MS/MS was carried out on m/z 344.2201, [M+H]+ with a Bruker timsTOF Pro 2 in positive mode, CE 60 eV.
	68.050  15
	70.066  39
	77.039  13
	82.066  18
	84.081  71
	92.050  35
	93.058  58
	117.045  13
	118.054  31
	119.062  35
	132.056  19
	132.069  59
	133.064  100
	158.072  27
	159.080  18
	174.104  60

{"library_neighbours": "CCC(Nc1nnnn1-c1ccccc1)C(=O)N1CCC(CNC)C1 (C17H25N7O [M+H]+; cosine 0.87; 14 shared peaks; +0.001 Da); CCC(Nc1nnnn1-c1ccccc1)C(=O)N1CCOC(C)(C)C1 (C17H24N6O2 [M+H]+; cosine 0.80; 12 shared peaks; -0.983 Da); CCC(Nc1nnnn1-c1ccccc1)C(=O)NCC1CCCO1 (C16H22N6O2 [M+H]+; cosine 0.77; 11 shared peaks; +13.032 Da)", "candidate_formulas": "C14H26FN7O2 (-1.1 ppm), C17H25N7O (+2.2 ppm), C12H25F4N7 (+6.0 ppm); 23 CHNOPSFCl formulas within 10 ppm", "formula": "C17H25N7O", "precursor_ion": "C17H26N7O+", "fragments": "133.064 C9H9O+, 93.058 C6H7N+, 92.050 C6H6N+, 84.081 C5H10N+, 82.066 C5H8N+, 77.039 C6H5+, 70.066 C4H8N+, 68.050 C4H6N+", "smiles": "CCC(Nc1nnnn1-c1ccccc1)C(=O)N1CCCC(NC)C1", "name": "1-[3-(methylamino)piperidin-1-yl]-2-[(1-phenyl-1H-1,2,3,4-tetrazol-5-yl)amino]butan-1-one"}
